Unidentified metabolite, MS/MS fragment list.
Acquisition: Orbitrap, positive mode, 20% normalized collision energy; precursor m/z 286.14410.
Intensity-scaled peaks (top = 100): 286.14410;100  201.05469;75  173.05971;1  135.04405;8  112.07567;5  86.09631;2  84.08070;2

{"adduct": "[M+H]+", "formula": "C17H19NO3", "smiles": "C1CCCN(C(=O)C=CC=Cc2ccc3c(c2)OCO3)C1", "name": "piperine"}
